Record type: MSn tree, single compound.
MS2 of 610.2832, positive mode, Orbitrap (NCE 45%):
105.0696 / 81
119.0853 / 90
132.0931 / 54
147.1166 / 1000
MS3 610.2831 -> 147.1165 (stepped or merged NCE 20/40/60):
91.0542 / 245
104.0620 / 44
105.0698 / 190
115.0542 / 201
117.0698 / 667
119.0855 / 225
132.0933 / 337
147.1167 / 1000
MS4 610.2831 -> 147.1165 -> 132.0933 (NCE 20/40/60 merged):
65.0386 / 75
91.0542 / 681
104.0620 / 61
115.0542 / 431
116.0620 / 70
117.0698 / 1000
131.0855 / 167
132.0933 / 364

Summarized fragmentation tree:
C35H40N5O3S+ -(C24H25N5O3S)-> C11H15+ -(CH3)-> C10H12+
Question: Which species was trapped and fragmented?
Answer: [M+H]+
Question: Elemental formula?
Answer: C35H39N5O3S
Question: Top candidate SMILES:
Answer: CCn1c(CCCc2ccc(-c3ccc(NS(=O)(=O)c4ccccc4)cn3)cc2)nn(Cc2ccc(C(C)(C)C)cc2)c1=O
